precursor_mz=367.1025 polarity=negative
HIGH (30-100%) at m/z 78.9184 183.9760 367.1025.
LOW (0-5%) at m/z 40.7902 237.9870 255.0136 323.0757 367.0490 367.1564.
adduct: [M-H]-
formula: C17H25BrN2O2
precursor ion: C17H24BrN2O2-
fragments: 255.0136 C10H12BrN2O-, 183.9760 C7H7BrN-, 78.9184 Br-
smiles: C(=O)(Nc1ccc(Br)c(C)c1)C(C)N1CCCC(C(C)O)C1
instrument: Orbitrap ID-X
collision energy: stepped or merged NCE 20/45/60
